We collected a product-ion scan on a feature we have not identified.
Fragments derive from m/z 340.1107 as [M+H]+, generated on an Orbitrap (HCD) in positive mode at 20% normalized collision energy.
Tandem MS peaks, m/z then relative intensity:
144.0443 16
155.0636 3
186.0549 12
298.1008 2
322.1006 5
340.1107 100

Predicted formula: C18H17N3O2S
Enter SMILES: Cc1onc(-c2ccccc2)c1C(=O)Nc1nc2c(s1)CCCC2
Which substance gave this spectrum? 5-methyl-3-phenyl-N-(4,5,6,7-tetrahydro-1,3-benzothiazol-2-yl)-1,2-oxazole-4-carboxamide
